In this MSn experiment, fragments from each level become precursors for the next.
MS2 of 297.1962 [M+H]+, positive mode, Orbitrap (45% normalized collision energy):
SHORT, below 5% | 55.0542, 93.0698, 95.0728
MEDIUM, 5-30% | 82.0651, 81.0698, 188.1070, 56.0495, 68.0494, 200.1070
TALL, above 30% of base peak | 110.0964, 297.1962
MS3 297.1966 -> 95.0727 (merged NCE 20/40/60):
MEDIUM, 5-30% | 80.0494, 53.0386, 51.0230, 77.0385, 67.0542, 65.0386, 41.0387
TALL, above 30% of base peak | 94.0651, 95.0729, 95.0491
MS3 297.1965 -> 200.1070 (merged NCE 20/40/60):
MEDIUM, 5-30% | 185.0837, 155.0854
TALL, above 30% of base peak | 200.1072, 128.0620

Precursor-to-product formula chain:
C19H25N2O+ -(C13H16NO)-> C6H9N+
C19H25N2O+ -(C6H11N)-> C13H14NO+
Question: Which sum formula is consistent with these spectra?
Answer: C19H24N2O
Question: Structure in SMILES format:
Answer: O=C1c2cccc3c2C(CCC3)CN1C1CN2CCC1CC2
Question: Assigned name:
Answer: Palonosetron
